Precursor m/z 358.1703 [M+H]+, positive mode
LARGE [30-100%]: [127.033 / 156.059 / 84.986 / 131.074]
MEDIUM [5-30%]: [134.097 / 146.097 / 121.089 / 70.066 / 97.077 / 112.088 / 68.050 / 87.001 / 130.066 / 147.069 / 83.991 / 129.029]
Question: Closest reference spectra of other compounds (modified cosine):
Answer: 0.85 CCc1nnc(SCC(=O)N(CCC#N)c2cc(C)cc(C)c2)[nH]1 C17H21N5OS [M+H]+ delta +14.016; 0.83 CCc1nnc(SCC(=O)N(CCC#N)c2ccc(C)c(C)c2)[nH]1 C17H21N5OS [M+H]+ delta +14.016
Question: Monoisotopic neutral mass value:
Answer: 357.1623
Question: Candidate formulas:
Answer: C18H23N5OS (+1.9 ppm), C15H21F6N3 (-2.6 ppm), C18H20FN5O2 (+8.2 ppm), C12H28N3O7P (-9.7 ppm); 52 CHNOPSFCl formulas within 10 ppm
Question: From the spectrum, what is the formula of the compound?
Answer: C18H23N5OS
Question: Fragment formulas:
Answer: 156.059 C6H10N3S+, 127.033 C5H7N2S+, 84.986 C2HN2S+
Question: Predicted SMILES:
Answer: Cc1cc(C)cc(N(CCC#N)C(=O)CSc2nnc(CCC)[nH]2)c1
Question: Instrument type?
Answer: Bruker timsTOF Pro 2
Question: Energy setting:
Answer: 60 eV
Question: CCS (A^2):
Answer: 188.7
